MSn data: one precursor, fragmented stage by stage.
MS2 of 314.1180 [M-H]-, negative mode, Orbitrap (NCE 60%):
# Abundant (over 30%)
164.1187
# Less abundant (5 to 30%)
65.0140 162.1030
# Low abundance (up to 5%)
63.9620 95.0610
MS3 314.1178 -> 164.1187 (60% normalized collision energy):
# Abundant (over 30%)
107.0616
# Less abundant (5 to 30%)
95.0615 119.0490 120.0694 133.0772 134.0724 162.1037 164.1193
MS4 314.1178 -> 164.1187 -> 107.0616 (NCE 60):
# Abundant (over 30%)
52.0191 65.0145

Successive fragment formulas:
C13H20N3O4S- -(C4H6O4S)-> C9H14N3- -(C3H7N)-> C6H7N2-
- From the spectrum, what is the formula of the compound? C13H21N3O4S
- Translate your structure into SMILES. CCCS(=O)(=O)N1CCCC(c2nc(C(=O)O)c(C)[nH]2)C1
